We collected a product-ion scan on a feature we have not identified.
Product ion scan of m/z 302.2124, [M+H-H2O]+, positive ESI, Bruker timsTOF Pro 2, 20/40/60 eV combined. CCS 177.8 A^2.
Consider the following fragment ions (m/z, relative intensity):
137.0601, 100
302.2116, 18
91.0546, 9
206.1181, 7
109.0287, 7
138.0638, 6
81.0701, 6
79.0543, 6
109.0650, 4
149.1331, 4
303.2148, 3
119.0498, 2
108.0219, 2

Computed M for [M+H-H2O]+: 302.2124 + 17.0033 = 319.2157
There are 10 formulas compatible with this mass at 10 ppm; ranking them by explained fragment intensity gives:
C19H29NO3 +3.0 ppm, 93%
C12H29N7OS +0.8 ppm, 84%
C13H30N5O2P +6.2 ppm, 23%
A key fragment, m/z 109.0287, matches C6H5O2+ derived from C19H29NO3 and has no counterpart in C12H29N7OS.
Since C19H29NO3 explains more fragment intensity than any rival, it was chosen (+3.0 ppm, RDBE 6).
Identify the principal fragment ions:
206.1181 C12H16NO2+, loss of C7H12
149.1331 C11H17+, loss of C8H11NO2
137.0601 C8H9O2+, loss of C11H19N
109.0650 C7H9O+, loss of C12H19NO
109.0287 C6H5O2+, loss of C13H23N
91.0546 C7H7+, loss of C12H21NO2
81.0701 C6H9+, loss of C13H19NO2
79.0543 C6H7+, loss of C13H21NO2
Rough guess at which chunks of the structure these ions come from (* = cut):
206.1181 *C1CCCN1C(=O)c1ccoc1CCC
137.0601 *C(=O)c1ccoc1CCC
109.0650 *c1ccoc1CCC
109.0287 *Cc1occc1C(*)=O
Spectrum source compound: CCCc1occc1C(=O)N1CCCC1C1CCCCC1(C)O, C19H29NO3.
